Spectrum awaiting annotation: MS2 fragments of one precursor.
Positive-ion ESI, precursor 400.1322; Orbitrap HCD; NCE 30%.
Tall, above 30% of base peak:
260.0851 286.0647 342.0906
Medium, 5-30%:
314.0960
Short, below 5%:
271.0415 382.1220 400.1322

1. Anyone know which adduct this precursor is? [M+H]+
2. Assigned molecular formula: C20H21N3O4S
3. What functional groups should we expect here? lactone, amide, methoxy, benzene ring, indole, thiazole
4. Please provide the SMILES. COc1ccc2[nH]c(C)c(-c3csc(NC(=O)C4CC(=O)OC4(C)C)n3)c2c1
